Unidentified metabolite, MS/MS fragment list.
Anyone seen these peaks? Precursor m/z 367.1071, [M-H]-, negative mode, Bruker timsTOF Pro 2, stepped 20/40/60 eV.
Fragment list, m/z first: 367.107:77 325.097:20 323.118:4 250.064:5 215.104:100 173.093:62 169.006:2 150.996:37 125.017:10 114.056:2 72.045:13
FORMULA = C17H21ClN2O5
GROUPS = carboxylic acid; amide; benzene ring; morpholine; aryl chloride
SMILES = CC(=O)N(CC(=O)O)CC1CN(C(=O)Cc2cccc(Cl)c2)CCO1
